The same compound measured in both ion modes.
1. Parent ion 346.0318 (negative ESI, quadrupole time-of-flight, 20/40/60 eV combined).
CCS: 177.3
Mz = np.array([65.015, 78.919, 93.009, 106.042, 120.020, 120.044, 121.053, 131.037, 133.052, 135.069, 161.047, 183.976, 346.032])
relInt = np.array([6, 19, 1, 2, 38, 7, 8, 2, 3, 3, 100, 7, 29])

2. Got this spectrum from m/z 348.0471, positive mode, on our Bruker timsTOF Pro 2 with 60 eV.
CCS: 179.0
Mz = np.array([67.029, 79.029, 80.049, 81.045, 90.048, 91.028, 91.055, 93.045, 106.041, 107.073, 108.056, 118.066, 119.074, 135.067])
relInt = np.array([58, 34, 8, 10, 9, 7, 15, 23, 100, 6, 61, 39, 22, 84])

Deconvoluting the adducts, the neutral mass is 347.0391 from 346.0318 as [M-H]-; 347.0398 from 348.0471 as [M+H]+.
Q: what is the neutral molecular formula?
C14H14BrN5O
Assign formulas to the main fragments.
from the [M-H]- precursor, 183.976 C7H7BrN-; 161.047 C7H5N4O-; 133.052 C6H5N4-; 121.053 C5H5N4-; 78.919 Br-
What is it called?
2-(5-amino-4-cyano-3-methyl-1H-pyrazol-1-yl)-N-(4-bromo-3-methylphenyl)acetamide
2D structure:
Cc1cc(NC(=O)Cn2nc(C)c(C#N)c2N)ccc1Br
